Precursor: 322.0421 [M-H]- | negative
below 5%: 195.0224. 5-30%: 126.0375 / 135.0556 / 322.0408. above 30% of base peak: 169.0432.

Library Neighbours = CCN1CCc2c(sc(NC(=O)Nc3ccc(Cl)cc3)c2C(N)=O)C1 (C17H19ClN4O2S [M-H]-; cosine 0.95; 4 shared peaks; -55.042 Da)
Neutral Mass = 323.0495
Formula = C14H14ClN3O2S
Groups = amide, urea, benzene ring, thiophene, aryl chloride
Smiles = Cc1sc(NC(=O)Nc2ccc(Cl)cc2)c(C(N)=O)c1C
Instrument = Orbitrap ID-X
Collision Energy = 15% (normalized)
